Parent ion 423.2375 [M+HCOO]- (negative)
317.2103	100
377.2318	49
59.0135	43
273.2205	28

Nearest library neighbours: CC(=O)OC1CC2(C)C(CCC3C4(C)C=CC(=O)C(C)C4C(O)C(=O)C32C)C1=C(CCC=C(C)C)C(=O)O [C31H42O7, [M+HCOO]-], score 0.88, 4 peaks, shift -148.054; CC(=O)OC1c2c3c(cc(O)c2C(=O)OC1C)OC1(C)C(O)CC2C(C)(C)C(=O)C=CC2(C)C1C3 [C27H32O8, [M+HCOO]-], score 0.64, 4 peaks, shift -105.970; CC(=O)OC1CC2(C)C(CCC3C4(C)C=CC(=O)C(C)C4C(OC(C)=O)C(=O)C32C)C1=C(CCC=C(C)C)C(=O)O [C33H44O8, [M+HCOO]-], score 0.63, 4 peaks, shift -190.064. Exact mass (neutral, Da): 378.2406. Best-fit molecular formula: C22H34O5. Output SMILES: CC(=O)OC1C(=O)C(C)=C(CCC(C)CC(=O)O)C2(C)CCCC(C)(C)C12. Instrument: Orbitrap ID-X. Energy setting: stepped or merged NCE 20/30/60.
